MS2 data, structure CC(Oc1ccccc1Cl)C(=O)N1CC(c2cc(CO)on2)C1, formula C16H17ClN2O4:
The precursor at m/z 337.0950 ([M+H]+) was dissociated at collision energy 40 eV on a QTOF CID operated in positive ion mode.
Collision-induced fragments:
{181.098, 12}
{155.082, 13} (C7H11N2O2+)
{155.026, 29} (C8H8ClO+)
{126.056, 100} (C6H8NO2+)
{120.058, 8}
{91.055, 15} (C7H7+)
{82.065, 7} (C5H8N+)
Ion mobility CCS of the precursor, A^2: 178.1
